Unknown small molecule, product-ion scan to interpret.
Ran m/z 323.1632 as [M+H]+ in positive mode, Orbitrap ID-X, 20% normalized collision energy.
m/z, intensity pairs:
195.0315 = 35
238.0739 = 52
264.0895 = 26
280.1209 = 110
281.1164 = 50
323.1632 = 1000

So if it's [M+H]+, the molecule itself is 323.1632 - 1.0073 = 322.1559 Da.
formula_candidates=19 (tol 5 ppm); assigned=C16H23ClN4O; error=-0.4 ppm; rdbe=7
Main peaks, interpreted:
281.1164 C13H18ClN4O+, loss of propene (C3H6)
280.1209 C14H19ClN3O+, loss of C2H5N
238.0739 C11H13ClN3O+, loss of C5H11N
195.0315 C9H8ClN2O+, loss of C7H16N2
Substructures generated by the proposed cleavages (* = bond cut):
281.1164 *Nc1cc(C(=O)N2CCN(C(C)C)CC2)c(Cl)cn1
195.0315 *C(=O)c1cc(NC2CC2)ncc1Cl
It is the C16H23ClN4O compound drawn as CC(C)N1CCN(C(=O)c2cc(NC3CC3)ncc2Cl)CC1.
